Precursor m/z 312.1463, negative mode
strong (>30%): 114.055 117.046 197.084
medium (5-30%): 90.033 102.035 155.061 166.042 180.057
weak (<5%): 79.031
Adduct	[M-H]-
Formula	C16H19N5O2
Groups	alcohol; nitrile; urea; benzene ring; pyrazole
Smiles	N(C(=O)NC(CC)CO)c1cc(C)n(-c2cccc(C#N)c2)n1
Instrument	Bruker timsTOF Pro 2
Collision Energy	40 eV
Ccs	186.1
